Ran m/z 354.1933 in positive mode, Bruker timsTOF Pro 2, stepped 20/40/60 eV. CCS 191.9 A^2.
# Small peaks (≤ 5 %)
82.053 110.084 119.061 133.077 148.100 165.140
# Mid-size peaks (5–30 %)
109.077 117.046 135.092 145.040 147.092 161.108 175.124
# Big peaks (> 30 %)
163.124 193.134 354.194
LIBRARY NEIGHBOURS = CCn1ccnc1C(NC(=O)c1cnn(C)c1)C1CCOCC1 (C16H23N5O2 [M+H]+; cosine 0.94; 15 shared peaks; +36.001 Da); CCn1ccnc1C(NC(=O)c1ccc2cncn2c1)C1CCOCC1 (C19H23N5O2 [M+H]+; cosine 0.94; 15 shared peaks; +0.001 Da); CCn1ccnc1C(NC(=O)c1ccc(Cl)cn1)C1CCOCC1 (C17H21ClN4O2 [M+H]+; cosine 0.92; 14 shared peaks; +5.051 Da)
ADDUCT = [M+H]+
FORMULA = C19H23N5O2
SMILES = CCn1ccnc1C(NC(=O)c1ccc2nccn2c1)C1CCOCC1
NAME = N-[(1-ethyl-1H-imidazol-2-yl)(oxan-4-yl)methyl]imidazo[1,2-a]pyridine-6-carboxamide
